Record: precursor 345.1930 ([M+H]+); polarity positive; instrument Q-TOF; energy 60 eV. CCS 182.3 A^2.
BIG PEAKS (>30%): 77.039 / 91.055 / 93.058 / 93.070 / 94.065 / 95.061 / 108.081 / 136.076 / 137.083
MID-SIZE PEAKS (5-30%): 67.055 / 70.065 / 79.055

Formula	C18H24N4O3
Smiles	CC(C)c1cc(C(=O)N2CC(CO)C(c3cnn(C)c3)C2)cc(O)n1
Name	4-[(3S,4R)-3-(hydroxymethyl)-4-(1-methyl-1H-pyrazol-4-yl)pyrrolidine-1-carbonyl]-6-(propan-2-yl)pyridin-2-ol
